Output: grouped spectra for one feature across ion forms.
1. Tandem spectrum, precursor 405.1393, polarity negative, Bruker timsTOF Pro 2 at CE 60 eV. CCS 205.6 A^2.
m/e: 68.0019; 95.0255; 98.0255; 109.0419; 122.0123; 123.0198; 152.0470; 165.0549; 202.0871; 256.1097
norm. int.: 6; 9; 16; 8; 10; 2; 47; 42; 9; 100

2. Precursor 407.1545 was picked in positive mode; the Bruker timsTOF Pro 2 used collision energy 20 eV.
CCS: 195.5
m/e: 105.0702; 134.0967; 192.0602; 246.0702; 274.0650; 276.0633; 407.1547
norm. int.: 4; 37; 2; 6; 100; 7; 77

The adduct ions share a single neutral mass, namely 406.1466 from 405.1393 as [M-H]-, 406.1472 from 407.1545 as [M+H]+.
Question: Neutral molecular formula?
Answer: C22H22N4O2S
Question: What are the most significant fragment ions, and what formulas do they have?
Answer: from the [M-H]- precursor, 202.0871 C12H12NO2-; 109.0419 C5H5N2O-; 98.0255 C4H4NO2-; 95.0255 C4H3N2O-
Question: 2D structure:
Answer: O=C(Nc1nnc(Cc2ccccc2)s1)C1CC(=O)N(CCc2ccccc2)C1
